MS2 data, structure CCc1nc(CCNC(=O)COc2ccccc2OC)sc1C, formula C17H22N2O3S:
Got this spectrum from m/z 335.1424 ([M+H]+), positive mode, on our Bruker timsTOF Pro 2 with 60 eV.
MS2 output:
85.011|9
97.011|5
101.042|8
121.029|9
122.036|14
138.038|21
139.045|63
152.053|18
154.069|100
156.065|5
Collision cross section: 180.2
